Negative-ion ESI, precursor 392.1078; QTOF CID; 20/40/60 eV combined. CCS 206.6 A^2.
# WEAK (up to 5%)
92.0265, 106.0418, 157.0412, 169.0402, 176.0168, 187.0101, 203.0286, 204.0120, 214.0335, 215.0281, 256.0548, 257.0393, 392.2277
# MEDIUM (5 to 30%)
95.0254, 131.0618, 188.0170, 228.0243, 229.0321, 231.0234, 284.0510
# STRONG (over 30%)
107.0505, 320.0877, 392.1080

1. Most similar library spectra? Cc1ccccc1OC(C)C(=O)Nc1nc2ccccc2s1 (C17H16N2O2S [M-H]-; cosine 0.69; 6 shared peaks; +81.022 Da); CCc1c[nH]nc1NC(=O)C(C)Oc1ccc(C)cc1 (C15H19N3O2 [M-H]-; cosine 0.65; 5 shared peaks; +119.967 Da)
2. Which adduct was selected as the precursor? [M-H]-
3. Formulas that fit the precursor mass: C15H18F3N3O6 (+0.8 ppm), C21H19N3O3S (+0.9 ppm), C13H23F4N3O2S2 (-4.3 ppm), C18H20F5NOS (-8.9 ppm); 147 CHNOPSFCl formulas within 10 ppm
4. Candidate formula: C21H19N3O3S
5. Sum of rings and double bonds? 14
6. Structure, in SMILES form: Cc1cccc(OC(C)C(=O)Nc2nc(-c3ccc4c(c3)CC(=O)N4)cs2)c1
